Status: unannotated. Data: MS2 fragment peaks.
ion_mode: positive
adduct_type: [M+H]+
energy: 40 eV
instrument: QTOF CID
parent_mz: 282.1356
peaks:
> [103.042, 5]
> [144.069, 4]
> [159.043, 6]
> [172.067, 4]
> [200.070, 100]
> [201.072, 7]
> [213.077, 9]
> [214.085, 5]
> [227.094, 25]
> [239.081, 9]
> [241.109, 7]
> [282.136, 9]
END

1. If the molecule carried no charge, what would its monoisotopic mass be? 281.1277
2. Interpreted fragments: 241.109 C13H13N4O+, 239.081 C12H9N5O+, 227.094 C12H11N4O+, 214.085 C11H10N4O+, 213.077 C11H9N4O+, 200.070 C10H8N4O+
3. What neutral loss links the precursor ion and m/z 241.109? C2H3N
4. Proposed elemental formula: C15H15N5O
5. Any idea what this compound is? 2-[2-(2-methylpropyl)-5-oxo-5H,6H-[1,2,4]triazolo[1,5-c]quinazolin-6-yl]acetonitrile
6. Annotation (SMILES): C(C#N)n1c(=O)n2nc(CC(C)C)nc2c2ccccc21
